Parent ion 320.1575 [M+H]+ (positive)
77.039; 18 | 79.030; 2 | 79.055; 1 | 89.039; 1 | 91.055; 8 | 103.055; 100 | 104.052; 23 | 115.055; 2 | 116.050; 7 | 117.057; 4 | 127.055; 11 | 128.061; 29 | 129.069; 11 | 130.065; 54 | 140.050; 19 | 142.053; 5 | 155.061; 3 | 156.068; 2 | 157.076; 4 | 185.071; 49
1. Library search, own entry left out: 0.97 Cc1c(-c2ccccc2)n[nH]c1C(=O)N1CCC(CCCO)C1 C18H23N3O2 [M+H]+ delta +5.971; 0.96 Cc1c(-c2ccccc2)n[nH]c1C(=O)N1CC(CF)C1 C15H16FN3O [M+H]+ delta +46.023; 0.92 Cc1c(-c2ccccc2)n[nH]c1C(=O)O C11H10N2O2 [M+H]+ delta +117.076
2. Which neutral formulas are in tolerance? C17H19F2N3O (+1.9 ppm), C7H20F3N9S (-3.8 ppm), C16H21N3O4 (-9.3 ppm); 29 CHNOPSFCl formulas within 10 ppm
3. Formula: C17H19F2N3O
4. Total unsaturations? 9
5. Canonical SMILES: c1(-c2n[nH]c(C(=O)N3CCC(F)(F)C(C)C3)c2C)ccccc1
6. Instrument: Bruker timsTOF Pro 2
7. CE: 60 eV
8. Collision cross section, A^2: 175.6
